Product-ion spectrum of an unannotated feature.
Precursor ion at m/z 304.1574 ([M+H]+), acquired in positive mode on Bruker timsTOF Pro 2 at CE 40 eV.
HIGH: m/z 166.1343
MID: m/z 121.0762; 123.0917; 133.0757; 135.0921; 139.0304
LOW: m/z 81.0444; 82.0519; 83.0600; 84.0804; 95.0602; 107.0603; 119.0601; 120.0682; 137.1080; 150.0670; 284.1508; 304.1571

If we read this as [M+H]+, the neutral should be 304.1574 - 1.0073 = 303.1501 Da.
Of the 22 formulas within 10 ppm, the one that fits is C15H18FN5O (+1.9 ppm, RDBE 9).
MS2 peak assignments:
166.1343 C9H16N3+, loss of C6H3FN2O
139.0304 C6H4FN2O+, loss of C9H15N3
135.0921 C8H11N2+, loss of C7H8FN3O
133.0757 C8H9N2+, loss of C7H10FN3O
123.0917 C7H11N2+, loss of C8H8FN3O
121.0762 C7H9N2+, loss of C8H10FN3O
95.0602 C5H7N2+, loss of C10H12FN3O
Structural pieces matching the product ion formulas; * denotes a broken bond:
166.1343 *N(C)CC1CCc2nccn2C1
139.0304 *C(=O)Nc1ccncc1F
135.0921 *CC1CCc2nccn2C1
133.0757 *CC1CCc2nccn2C1
The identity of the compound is CN(CC1CCc2nccn2C1)C(=O)Nc1ccncc1F, formula C15H18FN5O.
